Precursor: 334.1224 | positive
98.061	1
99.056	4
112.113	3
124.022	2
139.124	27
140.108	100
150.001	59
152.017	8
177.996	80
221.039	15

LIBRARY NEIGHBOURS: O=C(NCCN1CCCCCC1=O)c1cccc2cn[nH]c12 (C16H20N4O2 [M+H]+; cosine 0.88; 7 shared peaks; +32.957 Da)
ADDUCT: [M+H]+
FORMULA: C16H19N3O3S
NAME: 2-(furan-2-yl)-N-[2-(2-oxoazepan-1-yl)ethyl]-1,3-thiazole-5-carboxamide
SMILES: s1c(C(=O)NCCN2CCCCCC2=O)cnc1-c1ccco1
INSTRUMENT: Bruker timsTOF Pro 2
COLLISION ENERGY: 40 eV
CCS: 180.5
